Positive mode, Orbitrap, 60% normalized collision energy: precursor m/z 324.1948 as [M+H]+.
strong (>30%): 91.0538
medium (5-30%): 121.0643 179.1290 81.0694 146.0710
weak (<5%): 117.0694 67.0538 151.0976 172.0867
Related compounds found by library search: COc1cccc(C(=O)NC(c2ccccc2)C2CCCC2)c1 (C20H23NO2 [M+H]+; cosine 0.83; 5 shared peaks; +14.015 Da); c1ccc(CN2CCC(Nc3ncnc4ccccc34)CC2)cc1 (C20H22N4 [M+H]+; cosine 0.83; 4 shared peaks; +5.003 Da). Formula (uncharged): C21H25NO2. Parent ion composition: C21H26NO2+. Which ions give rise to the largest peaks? 179.1290 C11H17NO+; 121.0643 C8H9O+; 117.0694 C9H9+; 91.0538 C7H7+; 81.0694 C6H9+.
